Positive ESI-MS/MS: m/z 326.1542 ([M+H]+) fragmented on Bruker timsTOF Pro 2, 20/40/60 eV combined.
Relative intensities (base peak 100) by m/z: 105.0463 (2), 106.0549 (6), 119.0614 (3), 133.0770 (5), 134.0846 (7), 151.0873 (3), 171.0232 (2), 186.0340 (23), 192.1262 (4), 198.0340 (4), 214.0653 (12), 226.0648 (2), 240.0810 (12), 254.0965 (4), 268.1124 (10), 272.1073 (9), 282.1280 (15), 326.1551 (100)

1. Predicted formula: C15H23N3O3S
2. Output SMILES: CC1CN(c2ccc(S(=O)(=O)NCC3CC3)cn2)CCCO1
